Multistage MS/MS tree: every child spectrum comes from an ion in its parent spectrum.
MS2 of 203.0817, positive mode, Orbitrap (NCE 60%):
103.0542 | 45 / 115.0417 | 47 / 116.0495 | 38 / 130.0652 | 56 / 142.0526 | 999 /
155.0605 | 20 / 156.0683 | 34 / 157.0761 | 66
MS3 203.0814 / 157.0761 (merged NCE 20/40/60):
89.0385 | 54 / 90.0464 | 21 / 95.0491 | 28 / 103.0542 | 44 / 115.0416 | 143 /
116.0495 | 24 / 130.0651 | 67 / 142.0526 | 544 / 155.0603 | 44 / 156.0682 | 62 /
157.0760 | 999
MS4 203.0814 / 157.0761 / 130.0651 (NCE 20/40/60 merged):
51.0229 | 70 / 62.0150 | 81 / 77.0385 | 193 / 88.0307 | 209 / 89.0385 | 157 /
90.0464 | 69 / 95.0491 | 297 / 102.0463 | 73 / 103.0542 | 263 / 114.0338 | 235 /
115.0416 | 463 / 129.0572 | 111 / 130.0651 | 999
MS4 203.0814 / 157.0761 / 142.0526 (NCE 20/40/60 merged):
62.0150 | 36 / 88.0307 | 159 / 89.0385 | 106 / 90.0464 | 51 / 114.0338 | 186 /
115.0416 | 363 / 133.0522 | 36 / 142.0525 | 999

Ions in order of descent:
C11H11N2O2+, minus CH2O2 gives C10H9N2+, minus CHN gives C9H8N+
C11H11N2O2+, minus CH2O2 gives C10H9N2+, minus CH3 gives C9H6N2+
Ion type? [M+H]+. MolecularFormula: C11H10N2O2. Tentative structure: Cn1cc(-c2ccccc2)nc1C(=O)O.
